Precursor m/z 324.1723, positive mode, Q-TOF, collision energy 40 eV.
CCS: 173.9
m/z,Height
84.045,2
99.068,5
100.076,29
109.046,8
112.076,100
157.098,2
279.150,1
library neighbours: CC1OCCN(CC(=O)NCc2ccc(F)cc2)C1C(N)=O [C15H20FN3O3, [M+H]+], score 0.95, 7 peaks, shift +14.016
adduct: [M+H]+
formula: C16H22FN3O3
fragments: 112.076 C6H10NO+; 109.046 C7H6F+; 100.076 C5H10NO+; 99.068 C5H9NO+
smiles: CC1OCCN(CC(=O)N(C)Cc2ccc(F)cc2)C1C(N)=O
